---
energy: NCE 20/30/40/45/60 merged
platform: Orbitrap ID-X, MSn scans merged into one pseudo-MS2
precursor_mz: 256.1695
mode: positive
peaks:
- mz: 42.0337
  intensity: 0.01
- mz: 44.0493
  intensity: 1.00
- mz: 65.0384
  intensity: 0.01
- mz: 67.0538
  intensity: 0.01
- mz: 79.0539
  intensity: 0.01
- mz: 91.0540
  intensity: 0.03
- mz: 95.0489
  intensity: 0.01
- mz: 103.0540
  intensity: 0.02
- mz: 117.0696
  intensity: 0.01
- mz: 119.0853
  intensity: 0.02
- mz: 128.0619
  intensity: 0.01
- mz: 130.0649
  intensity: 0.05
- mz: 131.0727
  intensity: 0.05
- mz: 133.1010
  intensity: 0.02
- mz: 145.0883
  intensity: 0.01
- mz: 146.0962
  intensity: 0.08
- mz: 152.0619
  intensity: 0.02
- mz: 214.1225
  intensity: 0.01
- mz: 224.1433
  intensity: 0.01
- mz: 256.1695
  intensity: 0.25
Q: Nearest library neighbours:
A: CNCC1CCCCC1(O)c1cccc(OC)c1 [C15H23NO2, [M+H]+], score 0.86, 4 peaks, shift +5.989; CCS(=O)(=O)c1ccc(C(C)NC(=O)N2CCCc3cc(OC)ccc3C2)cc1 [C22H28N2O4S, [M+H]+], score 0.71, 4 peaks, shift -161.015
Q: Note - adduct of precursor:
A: [M+H]+
Q: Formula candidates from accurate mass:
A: C17H21NO (-0.4 ppm), C7H19F2N7O (+1.2 ppm), C12H21F4N (+4.7 ppm); 5 CHNOPSFCl formulas within 5 ppm
Q: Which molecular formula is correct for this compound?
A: C17H21NO
Q: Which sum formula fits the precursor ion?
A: C17H22NO+
Q: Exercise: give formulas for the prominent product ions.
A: 146.0962 C10H12N+; 131.0727 C9H9N+; 44.0493 C2H6N+
Q: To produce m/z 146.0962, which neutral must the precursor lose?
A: C7H10O
